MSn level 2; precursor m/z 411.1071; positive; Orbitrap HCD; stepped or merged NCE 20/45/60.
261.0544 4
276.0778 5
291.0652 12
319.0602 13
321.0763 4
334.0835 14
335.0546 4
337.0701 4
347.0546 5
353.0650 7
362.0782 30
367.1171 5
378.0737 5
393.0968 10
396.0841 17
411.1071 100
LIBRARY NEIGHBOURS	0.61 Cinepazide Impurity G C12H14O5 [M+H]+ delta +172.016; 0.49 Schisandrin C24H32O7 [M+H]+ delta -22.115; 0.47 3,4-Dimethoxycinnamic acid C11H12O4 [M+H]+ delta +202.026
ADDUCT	[M+H]+
FORMULA	C22H18O8
CLASS	Lignans, neolignans and related compounds / Arylnaphthalene lignans
NP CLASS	Shikimates and Phenylpropanoids > Lignans > Arylnaphthalene and aryltetralin lignans
SMILES	COc1cc(-c2c3c(c(O)c4cc5c(cc24)OCO5)COC3=O)cc(OC)c1OC
NAME	Dehydropodophyllotoxin
REPORTED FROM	Hernandia ovigera, Hernandia guianensis and 5 more
